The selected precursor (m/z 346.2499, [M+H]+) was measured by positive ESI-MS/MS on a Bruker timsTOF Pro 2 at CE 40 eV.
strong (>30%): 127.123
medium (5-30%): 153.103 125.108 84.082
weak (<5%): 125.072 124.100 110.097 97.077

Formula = C20H31N3O2
Smiles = O=C(NCC(c1ccccc1)C(C)(C)CO)N1CCN2CCCC2C1
Name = N-(4-hydroxy-3,3-dimethyl-2-phenylbutyl)-octahydropyrrolo[1,2-a]pyrazine-2-carboxamide
